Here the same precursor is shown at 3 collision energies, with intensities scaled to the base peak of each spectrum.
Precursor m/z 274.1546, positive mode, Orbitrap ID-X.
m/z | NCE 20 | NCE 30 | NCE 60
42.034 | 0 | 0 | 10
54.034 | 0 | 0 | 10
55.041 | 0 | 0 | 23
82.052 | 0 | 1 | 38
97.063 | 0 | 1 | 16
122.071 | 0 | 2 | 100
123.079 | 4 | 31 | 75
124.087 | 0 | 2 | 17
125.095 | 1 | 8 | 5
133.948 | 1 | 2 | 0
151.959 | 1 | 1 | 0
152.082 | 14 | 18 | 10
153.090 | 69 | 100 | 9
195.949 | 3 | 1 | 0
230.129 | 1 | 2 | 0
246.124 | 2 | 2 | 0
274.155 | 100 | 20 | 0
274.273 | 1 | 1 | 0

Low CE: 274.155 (C15H20N3O2+) most intense. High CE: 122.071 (C6H8N3+) most intense.
- Identify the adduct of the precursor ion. [M+H]+
- Neutral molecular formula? C15H19N3O2
- Structure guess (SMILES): CCc1ccccc1OCc1nnc2n1CCOCC2
